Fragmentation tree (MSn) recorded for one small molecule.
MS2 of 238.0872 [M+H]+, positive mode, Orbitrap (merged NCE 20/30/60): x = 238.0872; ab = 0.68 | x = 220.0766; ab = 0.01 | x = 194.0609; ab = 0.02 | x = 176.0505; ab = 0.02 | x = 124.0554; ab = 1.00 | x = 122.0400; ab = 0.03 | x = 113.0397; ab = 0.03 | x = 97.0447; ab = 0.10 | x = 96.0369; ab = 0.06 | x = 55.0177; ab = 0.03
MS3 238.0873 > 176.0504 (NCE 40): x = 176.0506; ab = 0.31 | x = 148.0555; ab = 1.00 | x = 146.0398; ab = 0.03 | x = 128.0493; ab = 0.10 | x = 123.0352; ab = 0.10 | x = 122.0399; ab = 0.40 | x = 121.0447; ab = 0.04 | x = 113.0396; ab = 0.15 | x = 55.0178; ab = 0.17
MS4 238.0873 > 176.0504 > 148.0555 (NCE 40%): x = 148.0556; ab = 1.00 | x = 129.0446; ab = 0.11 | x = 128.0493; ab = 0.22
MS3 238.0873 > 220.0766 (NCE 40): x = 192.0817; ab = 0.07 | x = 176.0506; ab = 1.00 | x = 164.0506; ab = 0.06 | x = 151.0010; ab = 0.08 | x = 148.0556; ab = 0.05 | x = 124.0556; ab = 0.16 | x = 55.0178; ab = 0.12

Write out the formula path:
C12H13FNO3+ -(C2H6O2)-> C10H7FNO+ -(CO)-> C9H7FN+
C12H13FNO3+ -(H2O)-> C12H11FNO2+
formula: C12H12FNO3
smiles: O=C(O)C1CCC(=O)N(c2cccc(F)c2)C1
